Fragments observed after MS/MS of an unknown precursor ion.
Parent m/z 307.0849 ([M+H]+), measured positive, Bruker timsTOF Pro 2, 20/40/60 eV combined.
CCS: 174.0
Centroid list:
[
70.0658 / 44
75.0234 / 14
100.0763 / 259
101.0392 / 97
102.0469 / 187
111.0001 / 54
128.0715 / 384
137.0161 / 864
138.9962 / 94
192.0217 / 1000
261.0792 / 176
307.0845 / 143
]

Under [M+H]+, neutral M equals 307.0849 - 1.0073 = 306.0776 Da.
Accurate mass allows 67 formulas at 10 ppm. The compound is C15H15ClN2O3 (+1.6 ppm, 9 rings plus double bonds).
Fragment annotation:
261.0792 C14H14ClN2O+, loss of formic acid (or H2O + CO) (CH2O2)
192.0217 C10H7ClNO+, loss of C5H9NO2
128.0715 C6H10NO2+, loss of C9H6ClNO
111.0001 C6H4Cl+, loss of C9H12N2O3
100.0763 C5H10NO+, loss of C10H6ClNO2
70.0658 C4H8N+, loss of C11H8ClNO3; pyrrolinium (proline/pyrrolidine immonium)
Substructures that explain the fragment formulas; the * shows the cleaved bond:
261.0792 *C1CCCN1Cc1ncc(-c2cccc(Cl)c2)o1
192.0217 *Cc1ncc(-c2cccc(Cl)c2)o1
128.0715 *CN1CCCC1C(=O)O
111.0001 *c1cccc(Cl)c1
The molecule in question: (2R)-1-{[5-(3-chlorophenyl)-1,3-oxazol-2-yl]methyl}pyrrolidine-2-carboxylic acid (C15H15ClN2O3), SMILES O=C(O)C1CCCN1Cc1ncc(-c2cccc(Cl)c2)o1.
